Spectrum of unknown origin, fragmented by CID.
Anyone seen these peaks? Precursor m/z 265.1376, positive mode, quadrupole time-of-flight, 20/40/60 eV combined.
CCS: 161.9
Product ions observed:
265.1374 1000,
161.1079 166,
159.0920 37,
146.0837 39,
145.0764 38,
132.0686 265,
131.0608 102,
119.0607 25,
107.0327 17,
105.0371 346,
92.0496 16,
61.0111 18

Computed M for [M+H]+: 265.1376 - 1.0073 = 264.1303
16 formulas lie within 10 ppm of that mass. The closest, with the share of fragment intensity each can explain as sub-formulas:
C11H21FN2O2S -1.7 ppm, 36%
C14H20N2OS +2.6 ppm, 95%
C12H25O2PS -3.7 ppm, 34%
C13H25ClOS -4.3 ppm, 34%
C7H17FN8S +8.4 ppm, 50%
C14H20N2OS (+2.6 ppm, RDBE 6) gives the best fit to the product ions.
Subformula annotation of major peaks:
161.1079 C10H13N2+, loss of C4H8OS
159.0920 C10H11N2+, loss of C4H10OS
146.0837 C9H10N2+, loss of C5H11OS
145.0764 C9H9N2+, loss of C5H12OS
132.0686 C8H8N2+, loss of C6H13OS
131.0608 C8H7N2+, loss of C6H14OS
105.0371 C4H9OS+, loss of C10H12N2
Structural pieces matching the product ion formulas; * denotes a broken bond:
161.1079 *n1c(CCC)nc2ccccc21
159.0920 *n1c(CCC)nc2ccccc21
105.0371 *CC(O)CSC
What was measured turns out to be CSCC(O)Cn1c(CCC)nc2ccccc21, i.e. C14H20N2OS.
